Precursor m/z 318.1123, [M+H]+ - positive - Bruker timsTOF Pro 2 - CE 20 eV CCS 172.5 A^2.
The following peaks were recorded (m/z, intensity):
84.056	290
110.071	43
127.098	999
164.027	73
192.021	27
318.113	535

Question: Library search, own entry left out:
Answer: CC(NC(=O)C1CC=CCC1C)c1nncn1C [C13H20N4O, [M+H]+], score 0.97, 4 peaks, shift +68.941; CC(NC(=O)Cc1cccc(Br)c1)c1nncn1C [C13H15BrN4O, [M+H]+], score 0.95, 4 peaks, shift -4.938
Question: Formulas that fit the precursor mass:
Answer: C10H13F2N7O3 (+0.7 ppm), C9H20FN3O6S (-2.1 ppm), C15H16ClN5O (+2.2 ppm), C10H24NO6PS (-3.7 ppm), C12H16FN3O6 (+8.5 ppm); 55 CHNOPSFCl formulas within 10 ppm
Question: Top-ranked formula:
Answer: C15H16ClN5O
Question: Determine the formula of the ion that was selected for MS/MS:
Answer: C15H17ClN5O+
Question: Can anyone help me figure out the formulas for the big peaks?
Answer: 164.027 C9H7ClN+; 127.098 C5H11N4+; 110.071 C5H8N3+; 84.056 C3H6N3+
Question: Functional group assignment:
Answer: amide; benzene ring; indole; aryl chloride
Question: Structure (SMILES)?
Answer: CC(NC(=O)Cc1c[nH]c2cc(Cl)ccc12)c1nncn1C
